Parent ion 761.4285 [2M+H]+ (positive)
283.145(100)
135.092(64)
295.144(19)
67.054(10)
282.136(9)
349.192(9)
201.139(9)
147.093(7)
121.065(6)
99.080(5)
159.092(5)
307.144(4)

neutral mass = 380.2100
formula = C23H28N2O3
fragments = 295.144 C18H19N2O2+; 283.145 C17H19N2O2+; 135.092 C8H11N2+
smiles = COCC(Nc1ccc2c(c1)N(C(=O)Cc1cccc(OC)c1)CC2)C1CC1
instrument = Bruker timsTOF Pro 2
collision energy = 60 eV
ccs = 270.2
